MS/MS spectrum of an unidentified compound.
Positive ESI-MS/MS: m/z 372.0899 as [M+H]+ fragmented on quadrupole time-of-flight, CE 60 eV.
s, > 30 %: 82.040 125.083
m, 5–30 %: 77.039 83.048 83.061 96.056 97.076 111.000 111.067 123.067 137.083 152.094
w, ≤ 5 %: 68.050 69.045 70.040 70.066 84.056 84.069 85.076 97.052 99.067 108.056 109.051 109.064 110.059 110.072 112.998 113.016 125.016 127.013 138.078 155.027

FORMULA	C14H18ClN5O3S
SMILES	COc1ccc(Cl)cc1S(=O)(=O)N1CCN(Cc2nc[nH]n2)CC1
